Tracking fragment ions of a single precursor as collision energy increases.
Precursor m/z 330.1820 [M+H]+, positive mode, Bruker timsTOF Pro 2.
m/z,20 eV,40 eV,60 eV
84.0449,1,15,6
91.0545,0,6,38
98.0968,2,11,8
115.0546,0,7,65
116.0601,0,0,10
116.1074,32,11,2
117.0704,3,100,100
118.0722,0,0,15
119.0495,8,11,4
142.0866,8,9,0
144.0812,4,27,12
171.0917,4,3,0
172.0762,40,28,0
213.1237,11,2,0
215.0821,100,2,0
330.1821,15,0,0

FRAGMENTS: 215.0821 C12H11N2O2+; 172.0762 C11H10NO+; 144.0812 C10H10N+; 116.1074 C6H14NO+; 98.0968 C6H12N+; 91.0545 C7H7+; 84.0449 C4H6NO+
FORMULA: C18H23N3O3
SMILES: Cc1ccc(-c2nc(CNC(=O)N3CC(C)OC(C)C3)co2)cc1
